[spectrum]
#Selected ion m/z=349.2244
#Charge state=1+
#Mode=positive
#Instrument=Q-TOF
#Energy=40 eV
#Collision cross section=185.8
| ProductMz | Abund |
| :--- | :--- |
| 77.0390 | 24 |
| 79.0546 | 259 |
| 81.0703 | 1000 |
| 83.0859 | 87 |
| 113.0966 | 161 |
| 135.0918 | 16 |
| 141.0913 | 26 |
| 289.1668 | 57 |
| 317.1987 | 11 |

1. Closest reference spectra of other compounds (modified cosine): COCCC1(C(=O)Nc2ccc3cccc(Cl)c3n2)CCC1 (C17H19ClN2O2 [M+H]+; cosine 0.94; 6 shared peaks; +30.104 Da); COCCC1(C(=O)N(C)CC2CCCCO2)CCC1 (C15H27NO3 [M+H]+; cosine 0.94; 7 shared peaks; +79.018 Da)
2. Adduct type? [M+H]+
3. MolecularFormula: C18H28N4O3
4. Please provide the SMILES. CNC(=O)C1CN(C(=O)C2(CCOC)CCC2)CC1c1cnn(C)c1
